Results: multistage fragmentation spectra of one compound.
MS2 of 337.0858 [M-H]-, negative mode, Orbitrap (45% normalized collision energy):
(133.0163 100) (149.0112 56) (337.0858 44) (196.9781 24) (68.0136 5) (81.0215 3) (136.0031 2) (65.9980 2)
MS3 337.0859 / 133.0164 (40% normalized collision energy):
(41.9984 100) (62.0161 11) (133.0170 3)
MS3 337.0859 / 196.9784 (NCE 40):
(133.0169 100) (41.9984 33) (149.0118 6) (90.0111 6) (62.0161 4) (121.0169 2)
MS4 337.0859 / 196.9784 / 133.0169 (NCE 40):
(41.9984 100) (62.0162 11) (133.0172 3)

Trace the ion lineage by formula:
C15H17N2O5S-, minus C8H14NO3S gives C7H3NO2-
C15H17N2O5S-, minus C8H14NO gives C7H3NO4S-, minus O2S gives C7H3NO2-
Give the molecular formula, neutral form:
C15H18N2O5S
Inferred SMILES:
O=c1[nH]c2ccc(S(=O)(=O)N3CCOC4(CCCC4)C3)cc2o1
